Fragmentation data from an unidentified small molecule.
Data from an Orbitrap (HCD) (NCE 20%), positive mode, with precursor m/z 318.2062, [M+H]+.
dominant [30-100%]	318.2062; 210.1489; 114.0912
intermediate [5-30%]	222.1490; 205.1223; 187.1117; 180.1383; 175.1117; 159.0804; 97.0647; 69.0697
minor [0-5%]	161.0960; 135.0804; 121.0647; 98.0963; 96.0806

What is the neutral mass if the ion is [M+H]+? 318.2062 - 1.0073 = 317.1989 Da.
We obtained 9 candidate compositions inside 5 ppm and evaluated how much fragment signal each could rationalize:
C19H27NO3 -0.5 ppm, 100%
C14H28ClN5O +2.2 ppm, 61%
C13H28N5O2P +2.7 ppm, 73%
C16H28FNO4 -4.1 ppm, 57%
C12H24FN7O2 +4.3 ppm, 93%
Fragment-based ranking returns C19H27NO3; error = -0.5 ppm, RDBE = 7.
Diagnostic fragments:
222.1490 C13H20NO2+, loss of C6H8O
210.1489 C12H20NO2+, loss of C7H8O
205.1223 C13H17O2+, loss of C6H11NO
187.1117 C13H15O+, loss of C6H13NO2
180.1383 C11H18NO+, loss of C8H10O2
175.1117 C12H15O+, loss of C7H13NO2
114.0912 C6H12NO+, loss of C13H16O2
97.0647 C6H9O+, loss of C13H19NO2
69.0697 C5H9+, loss of C14H19NO3
Pieces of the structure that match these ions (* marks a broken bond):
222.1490 *NCC1(c2ccccc2OC)CCOCC1
210.1489 *C1(CNC(=O)C2CCCC2)CCOCC1
205.1223 *CC1(c2ccccc2OC)CCOCC1
175.1117 *CC1(c2ccccc2*)CCOCC1
We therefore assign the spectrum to COc1ccccc1C1(CNC(=O)C2CCCC2)CCOCC1, a compound of formula C19H27NO3.
Caveat: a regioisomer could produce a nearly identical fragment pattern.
